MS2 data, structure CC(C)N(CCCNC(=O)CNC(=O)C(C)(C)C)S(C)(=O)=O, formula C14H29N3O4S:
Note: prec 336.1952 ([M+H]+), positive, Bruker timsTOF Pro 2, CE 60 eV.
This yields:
# intense [above 30% of base peak]
108.012
# moderate [5-30%]
110.008; 136.043; 153.069
# faint [below 5%]
78.985; 150.059
